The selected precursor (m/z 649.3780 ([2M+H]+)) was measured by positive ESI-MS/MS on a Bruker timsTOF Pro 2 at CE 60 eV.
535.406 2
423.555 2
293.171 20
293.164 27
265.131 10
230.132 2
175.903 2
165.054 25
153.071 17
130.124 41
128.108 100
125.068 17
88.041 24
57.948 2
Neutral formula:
C17H25FN2O3
Write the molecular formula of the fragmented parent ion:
C34H51F2N4O6+
Can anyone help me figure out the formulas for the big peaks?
153.071 C9H10FO+; 130.124 C7H16NO+; 128.108 C7H14NO+
Structure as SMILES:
CCC1(C)CN(C(=O)NCc2ccc(F)c(COC)c2)CCO1
